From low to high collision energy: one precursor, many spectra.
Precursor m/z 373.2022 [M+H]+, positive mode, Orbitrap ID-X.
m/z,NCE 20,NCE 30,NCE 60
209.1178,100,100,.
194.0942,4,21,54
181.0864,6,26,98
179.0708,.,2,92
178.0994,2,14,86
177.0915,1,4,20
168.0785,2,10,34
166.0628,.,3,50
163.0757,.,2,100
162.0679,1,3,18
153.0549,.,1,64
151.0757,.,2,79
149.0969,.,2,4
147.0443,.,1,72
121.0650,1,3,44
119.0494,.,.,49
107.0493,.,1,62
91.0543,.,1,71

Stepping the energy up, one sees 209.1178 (C12H17O3+) lose its lead to 163.0757 (C10H11O2+).
Identify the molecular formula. C22H28O5
Please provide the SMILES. C=CCc1ccc(OC(C)Cc2cc(OC)c(OC)c(OC)c2)c(OC)c1
